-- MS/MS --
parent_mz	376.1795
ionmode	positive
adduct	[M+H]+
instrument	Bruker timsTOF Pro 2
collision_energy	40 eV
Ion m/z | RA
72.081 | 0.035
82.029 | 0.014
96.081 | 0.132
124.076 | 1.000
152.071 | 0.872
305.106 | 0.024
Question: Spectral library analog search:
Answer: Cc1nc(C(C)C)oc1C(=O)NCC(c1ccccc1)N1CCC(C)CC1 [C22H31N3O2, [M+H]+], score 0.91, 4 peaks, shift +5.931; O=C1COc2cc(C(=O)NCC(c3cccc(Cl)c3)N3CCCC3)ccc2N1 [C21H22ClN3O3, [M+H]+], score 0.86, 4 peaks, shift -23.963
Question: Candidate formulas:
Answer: C11H28ClFN7O2P (+2.0 ppm), C20H26ClN3O2 (+2.3 ppm), C17H30Cl2F3N (+4.0 ppm), C12H31Cl2N7S (-4.4 ppm), C13H20F3N9O (-5.5 ppm); 73 CHNOPSFCl formulas within 10 ppm
Question: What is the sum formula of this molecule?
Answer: C20H26ClN3O2
Question: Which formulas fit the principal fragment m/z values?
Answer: 152.071 C8H10NO2+, 124.076 C7H10NO+, 96.081 C6H10N+
Question: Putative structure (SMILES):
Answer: Cc1nc(C(C)C)oc1C(=O)NCC(c1ccccc1Cl)N1CCCC1
Question: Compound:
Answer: N-[2-(2-chlorophenyl)-2-(pyrrolidin-1-yl)ethyl]-4-methyl-2-(propan-2-yl)-1,3-oxazole-5-carboxamide
